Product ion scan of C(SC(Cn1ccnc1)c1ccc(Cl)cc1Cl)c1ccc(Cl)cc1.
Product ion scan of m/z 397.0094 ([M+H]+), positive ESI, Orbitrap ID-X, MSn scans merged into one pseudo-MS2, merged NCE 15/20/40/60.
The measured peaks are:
(63.0228, 4)
(89.0384, 9)
(98.9995, 5)
(114.0463, 4)
(115.0541, 17)
(125.0150, 100)
(147.0262, 14)
(148.0340, 15)
(149.0152, 26)
(150.0229, 5)
(183.0030, 43)
(328.9722, 11)
